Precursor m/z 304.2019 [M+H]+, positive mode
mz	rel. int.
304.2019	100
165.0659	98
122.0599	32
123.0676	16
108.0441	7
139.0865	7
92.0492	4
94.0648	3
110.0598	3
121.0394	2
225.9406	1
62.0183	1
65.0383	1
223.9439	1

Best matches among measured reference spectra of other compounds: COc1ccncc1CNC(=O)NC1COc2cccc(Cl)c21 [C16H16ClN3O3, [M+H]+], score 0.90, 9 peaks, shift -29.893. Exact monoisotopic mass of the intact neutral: 303.1947. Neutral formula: C17H25N3O2. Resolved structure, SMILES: COc1ccncc1CNC(=O)NC1CC1C1CCCCC1. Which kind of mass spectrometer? Orbitrap ID-X. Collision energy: stepped or merged NCE 15/20/45/60.
